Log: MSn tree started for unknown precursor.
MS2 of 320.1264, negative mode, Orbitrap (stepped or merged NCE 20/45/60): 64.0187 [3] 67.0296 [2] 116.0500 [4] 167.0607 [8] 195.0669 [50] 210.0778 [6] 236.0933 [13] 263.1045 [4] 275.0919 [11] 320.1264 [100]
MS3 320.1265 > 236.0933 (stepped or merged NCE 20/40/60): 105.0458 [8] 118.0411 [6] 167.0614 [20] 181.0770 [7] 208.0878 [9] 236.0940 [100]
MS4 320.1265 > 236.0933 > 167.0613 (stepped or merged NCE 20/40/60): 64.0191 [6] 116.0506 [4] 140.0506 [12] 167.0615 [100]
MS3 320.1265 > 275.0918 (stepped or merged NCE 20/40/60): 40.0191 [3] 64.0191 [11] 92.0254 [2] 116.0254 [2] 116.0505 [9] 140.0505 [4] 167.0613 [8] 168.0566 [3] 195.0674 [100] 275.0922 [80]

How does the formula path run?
C16H14N7O- -(C2H5O)-> C14H9N7-
adduct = [M-H]-
formula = C16H15N7O
smiles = OCCn1cc(Nc2ccc3nnc(-c4ccccc4)n3n2)cn1
